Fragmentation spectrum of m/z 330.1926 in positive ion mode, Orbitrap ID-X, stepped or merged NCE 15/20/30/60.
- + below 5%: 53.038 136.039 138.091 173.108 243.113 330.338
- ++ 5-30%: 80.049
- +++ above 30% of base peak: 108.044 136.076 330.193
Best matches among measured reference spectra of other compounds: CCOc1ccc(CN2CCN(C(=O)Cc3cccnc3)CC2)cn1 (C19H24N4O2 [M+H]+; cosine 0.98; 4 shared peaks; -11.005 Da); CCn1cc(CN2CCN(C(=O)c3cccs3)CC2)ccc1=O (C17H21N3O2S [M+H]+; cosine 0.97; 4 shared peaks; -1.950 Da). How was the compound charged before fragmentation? [M+H]+. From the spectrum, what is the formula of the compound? C17H23N5O2. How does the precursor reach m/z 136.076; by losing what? C9H14N4O. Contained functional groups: amide; tertiary amine; pyridine; pyrrolidine; pyrazole. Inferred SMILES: CCOc1ccc(CN2CCC(NC(=O)c3ccnn3C)C2)cn1.
